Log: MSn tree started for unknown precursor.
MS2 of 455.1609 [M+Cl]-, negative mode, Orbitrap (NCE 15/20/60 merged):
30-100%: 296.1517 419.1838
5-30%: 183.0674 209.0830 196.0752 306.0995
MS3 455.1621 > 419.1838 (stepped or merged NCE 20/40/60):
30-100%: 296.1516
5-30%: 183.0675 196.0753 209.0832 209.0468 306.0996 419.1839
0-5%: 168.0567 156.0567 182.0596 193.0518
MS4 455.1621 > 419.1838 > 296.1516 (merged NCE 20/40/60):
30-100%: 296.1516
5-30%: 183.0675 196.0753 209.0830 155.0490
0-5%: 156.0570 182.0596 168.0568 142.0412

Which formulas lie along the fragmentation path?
C22H24ClN6O3- -(ClH)-> C22H23N6O3- -(C6H5NO2)-> C16H18N5O-
Which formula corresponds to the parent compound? C22H24N6O3. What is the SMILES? Nc1c(C(=O)NCc2ccco2)c2nc3ccccc3nc2n1CCN1CCOCC1.
